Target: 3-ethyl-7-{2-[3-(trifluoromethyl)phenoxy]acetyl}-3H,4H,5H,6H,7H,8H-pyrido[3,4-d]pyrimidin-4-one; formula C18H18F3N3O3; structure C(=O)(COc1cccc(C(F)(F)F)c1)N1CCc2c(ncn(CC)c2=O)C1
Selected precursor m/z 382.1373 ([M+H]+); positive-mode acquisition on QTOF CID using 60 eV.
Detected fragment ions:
strong (>30%): 150.0674 178.0987 123.0559 145.0269 [C7H4F3+]
medium (5-30%): 107.0609 [C6H7N2+] 134.0479 [C7H6N2O+] 127.0360 151.0873 164.0851 135.0554 [C7H7N2O+] 95.0610 107.0370 [C6H5NO+] 148.0515 163.0853 [C9H11N2O+] 136.0538 80.0497 [C5H6N+]
Collision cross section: 175.4
